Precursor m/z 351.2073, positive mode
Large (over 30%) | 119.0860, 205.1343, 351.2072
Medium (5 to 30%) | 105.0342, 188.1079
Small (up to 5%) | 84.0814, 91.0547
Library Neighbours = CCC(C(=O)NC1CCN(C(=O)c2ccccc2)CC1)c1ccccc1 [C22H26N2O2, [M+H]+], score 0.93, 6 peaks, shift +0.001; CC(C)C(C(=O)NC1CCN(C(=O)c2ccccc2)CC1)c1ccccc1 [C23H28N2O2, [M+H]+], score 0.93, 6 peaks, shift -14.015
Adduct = [M+H]+
Neutral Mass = 350.1994
Candidate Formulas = C9H25F3N8O3 (-0.4 ppm), C22H26N2O2 (+1.7 ppm), C14H27FN4O5 (+9.9 ppm); 35 CHNOPSFCl formulas within 10 ppm
Formula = C22H26N2O2
Fragments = 205.1343 C12H17N2O+, 188.1079 C12H14NO+, 119.0860 C9H11+, 105.0342 C7H5O+, 84.0814 C5H10N+
Groups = amide, benzene ring, piperidine
Smiles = CC(C)(C(=O)NC1CCN(C(=O)c2ccccc2)CC1)c1ccccc1
Instrument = Bruker timsTOF Pro 2
Collision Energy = 20 eV
Ccs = 187.7
